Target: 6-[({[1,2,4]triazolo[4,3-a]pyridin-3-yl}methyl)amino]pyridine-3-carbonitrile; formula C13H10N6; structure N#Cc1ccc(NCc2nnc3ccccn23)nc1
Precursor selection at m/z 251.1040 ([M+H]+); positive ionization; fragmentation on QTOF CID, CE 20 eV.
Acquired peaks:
large [over 30%] at m/z 120.056 [C6H6N3+] 132.056 [C7H6N3+] 251.105 [C13H11N6+].
medium [5 to 30%] at m/z 95.061 [C5H7N2+] 130.041 [C7H4N3+] 157.052.
